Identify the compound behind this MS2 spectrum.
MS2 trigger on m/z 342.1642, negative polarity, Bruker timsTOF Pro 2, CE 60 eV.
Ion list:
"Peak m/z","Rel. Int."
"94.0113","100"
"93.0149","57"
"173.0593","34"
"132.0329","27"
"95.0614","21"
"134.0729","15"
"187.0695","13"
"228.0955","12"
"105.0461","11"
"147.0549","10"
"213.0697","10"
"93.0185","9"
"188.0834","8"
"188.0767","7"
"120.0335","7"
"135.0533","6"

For [M-H]- the neutral molecule weighs 342.1642 + 1.0073 = 343.1715.
formula_candidates=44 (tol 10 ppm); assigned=C16H23F2N3O3; error=+2.1 ppm; rdbe=6
Key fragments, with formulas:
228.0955 C10H12F2N3O-, loss of C6H10O2
147.0549 C8H7N2O-, loss of C8H15F2NO2
134.0729 C7H8N3-, loss of C9H14F2O3
132.0329 C7H4N2O-, loss of C9H18F2NO2
105.0461 C6H5N2-, loss of C10H17F2NO3
95.0614 C5H7N2-, loss of C11H15F2NO3
94.0113 C2H2F2NO-, loss of C14H20N2O2
Fragment-to-structure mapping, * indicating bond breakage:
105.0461 *C(*)c1cnn(C)c1C
95.0614 *c1cnn(C)c1C
94.0113 *NC(=O)C(*)(F)F
Compound: Cc1c(C2OCCC2NC(=O)C(F)(F)C2(O)CCCC2)cnn1C; Formula: C16H23F2N3O3
